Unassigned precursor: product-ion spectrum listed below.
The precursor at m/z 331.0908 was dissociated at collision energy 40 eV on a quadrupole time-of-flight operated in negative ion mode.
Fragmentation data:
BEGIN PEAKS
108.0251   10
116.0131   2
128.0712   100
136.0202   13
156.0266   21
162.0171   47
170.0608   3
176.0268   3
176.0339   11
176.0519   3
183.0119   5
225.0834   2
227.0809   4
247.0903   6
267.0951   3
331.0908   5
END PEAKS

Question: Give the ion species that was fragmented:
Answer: [M-H]-
Question: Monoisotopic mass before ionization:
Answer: 332.0984
Question: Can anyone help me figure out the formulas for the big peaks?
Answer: 267.0951 C13H13F2N2O2-, 227.0809 C11H10F3N2-, 176.0339 C7H5F3NO-, 162.0171 C6H3F3NO-, 156.0266 C7H4F2NO-, 136.0202 C7H3FNO-, 128.0712 C6H10NO2-
Question: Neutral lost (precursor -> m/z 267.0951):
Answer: CHFO2
Question: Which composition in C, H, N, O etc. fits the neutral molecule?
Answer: C14H15F3N2O4
Question: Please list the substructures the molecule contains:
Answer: carboxylic acid; amide; pyridine; piperidine; trifluoromethyl
Question: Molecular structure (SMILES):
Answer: O=C(O)C1CCN(C(=O)Cn2cccc(C(F)(F)F)c2=O)CC1
